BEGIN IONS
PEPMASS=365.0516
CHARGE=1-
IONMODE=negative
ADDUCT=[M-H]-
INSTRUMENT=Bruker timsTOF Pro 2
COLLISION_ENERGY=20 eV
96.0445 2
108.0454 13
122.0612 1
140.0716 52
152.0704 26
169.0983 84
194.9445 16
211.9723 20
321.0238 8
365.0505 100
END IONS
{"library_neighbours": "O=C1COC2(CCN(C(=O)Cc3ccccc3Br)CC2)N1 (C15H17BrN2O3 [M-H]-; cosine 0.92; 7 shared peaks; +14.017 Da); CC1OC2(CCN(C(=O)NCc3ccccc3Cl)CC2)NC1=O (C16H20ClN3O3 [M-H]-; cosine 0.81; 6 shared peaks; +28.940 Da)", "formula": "C16H19BrN2O3", "fragments": "211.9723 C8H7BrNO-; 194.9445 C8H4BrO-; 169.0983 C8H13N2O2-; 152.0704 C8H10NO2-; 140.0716 C7H10NO2-", "rdbe": "8", "smiles": "CC1OC2(CCN(C(=O)Cc3ccc(Br)cc3)CC2)NC1=O"}
